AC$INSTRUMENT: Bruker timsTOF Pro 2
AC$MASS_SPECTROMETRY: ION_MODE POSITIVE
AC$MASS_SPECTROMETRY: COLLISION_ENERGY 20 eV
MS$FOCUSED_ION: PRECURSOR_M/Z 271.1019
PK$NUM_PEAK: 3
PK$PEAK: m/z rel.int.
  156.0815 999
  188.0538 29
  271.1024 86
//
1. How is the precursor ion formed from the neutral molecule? [M+H]+
2. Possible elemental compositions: C14H14N4S (+2.6 ppm), C10H19FO5S (+3.3 ppm), C10H14N4O5 (-6.6 ppm), C9H20FN2O2PS (-7.7 ppm); 26 CHNOPSFCl formulas within 10 ppm
3. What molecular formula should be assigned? C14H14N4S
4. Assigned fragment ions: 156.0815 C11H10N+
5. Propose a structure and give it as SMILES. Cc1cc(CSc2nncn2C)c2ncccc2c1
